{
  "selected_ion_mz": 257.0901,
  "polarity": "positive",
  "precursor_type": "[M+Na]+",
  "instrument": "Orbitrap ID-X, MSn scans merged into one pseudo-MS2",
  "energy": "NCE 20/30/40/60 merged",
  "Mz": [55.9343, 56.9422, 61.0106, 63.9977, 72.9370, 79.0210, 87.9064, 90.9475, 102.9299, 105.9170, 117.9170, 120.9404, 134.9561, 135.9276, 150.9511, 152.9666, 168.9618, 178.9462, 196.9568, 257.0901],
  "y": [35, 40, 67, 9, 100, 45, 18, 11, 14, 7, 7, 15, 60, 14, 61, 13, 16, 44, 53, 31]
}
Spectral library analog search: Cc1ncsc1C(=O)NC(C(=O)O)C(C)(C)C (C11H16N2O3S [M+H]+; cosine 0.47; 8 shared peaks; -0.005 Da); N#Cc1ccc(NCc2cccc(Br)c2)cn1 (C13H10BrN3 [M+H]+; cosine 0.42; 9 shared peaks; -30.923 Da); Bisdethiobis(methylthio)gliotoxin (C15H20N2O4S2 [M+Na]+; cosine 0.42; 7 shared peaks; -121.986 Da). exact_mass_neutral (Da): 234.1004. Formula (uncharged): C12H14N2O3. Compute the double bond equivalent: 7.
